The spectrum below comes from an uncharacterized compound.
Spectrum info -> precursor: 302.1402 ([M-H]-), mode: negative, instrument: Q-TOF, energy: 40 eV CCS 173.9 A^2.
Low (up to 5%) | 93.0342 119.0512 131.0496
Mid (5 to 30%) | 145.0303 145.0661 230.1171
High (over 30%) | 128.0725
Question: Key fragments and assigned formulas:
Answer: 145.0661 C10H9O-; 145.0303 C9H5O2-; 128.0725 C6H10NO2-
Question: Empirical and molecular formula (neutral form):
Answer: C17H21NO4
Question: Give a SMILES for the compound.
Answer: O=C(O)C1CCCCN1C(=O)CC1CCOc2ccccc21
Question: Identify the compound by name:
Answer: 1-[2-(3,4-dihydro-2H-1-benzopyran-4-yl)acetyl]piperidine-2-carboxylic acid
